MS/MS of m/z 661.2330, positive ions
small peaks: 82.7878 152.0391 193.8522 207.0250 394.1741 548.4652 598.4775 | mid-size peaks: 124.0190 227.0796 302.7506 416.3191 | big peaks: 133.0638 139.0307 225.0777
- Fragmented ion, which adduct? [2M+H]+
- Formula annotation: C18H19ClN2O2
- Identify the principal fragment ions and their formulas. 139.0307 C8H8Cl+; 133.0638 C9H9O+
- SMILES: Cc1cc(CNC(=O)NC2c3ccccc3CC2O)ccc1Cl
- MS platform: Bruker timsTOF Pro 2
- Energy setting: 60 eV
- Collision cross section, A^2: 243.5
